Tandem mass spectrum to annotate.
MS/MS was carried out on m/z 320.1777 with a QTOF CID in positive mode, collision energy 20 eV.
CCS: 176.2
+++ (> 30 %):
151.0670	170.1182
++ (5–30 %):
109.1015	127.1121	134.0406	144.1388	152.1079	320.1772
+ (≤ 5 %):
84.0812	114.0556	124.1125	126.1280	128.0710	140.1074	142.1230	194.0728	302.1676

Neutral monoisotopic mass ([M+H]+): 320.1777 - 1.0073 = 319.1704 Da
Only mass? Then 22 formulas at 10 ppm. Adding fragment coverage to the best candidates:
C18H26NO2P +1.0 ppm, 62%
C14H23F2N3O3 -1.0 ppm, 62%
C17H22FN3O2 +2.6 ppm, 91%
Flag: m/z 134.0406 has no C18H26NO2P-derived formula; C17H22FN3O2 gives C8H5FN+.
Selected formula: C17H22FN3O2 (error +2.6 ppm, RDBE 8).
Main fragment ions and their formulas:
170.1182 C9H16NO2+, loss of C8H7FN2
151.0670 C8H8FN2+, loss of C9H15NO2
144.1388 C8H18NO+, loss of C9H5FN2O
140.1074 C8H14NO+, loss of C9H9FN2O
134.0406 C8H5FN+, loss of C9H18N2O2
127.1121 C8H15O+, loss of C9H8FN3O
126.1280 C8H16N+, loss of C9H7FN2O2
114.0556 C5H8NO2+, loss of C12H15FN2
109.1015 C8H13+, loss of C9H10FN3O2
Identification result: 3-[(5-cyano-2-fluorophenyl)methyl]-1-[3-(oxan-2-yl)propyl]urea (C17H22FN3O2) with SMILES N#Cc1ccc(F)c(CNC(=O)NCCCC2CCCCO2)c1.
